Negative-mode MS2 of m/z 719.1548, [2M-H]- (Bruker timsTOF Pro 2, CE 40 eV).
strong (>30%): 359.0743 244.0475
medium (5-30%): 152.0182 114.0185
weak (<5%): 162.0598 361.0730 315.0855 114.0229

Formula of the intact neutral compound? C14H20N2O5S2. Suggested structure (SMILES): CC1CCN(S(=O)(=O)c2ccc(C(=O)NC(C)C(=O)O)s2)CC1.
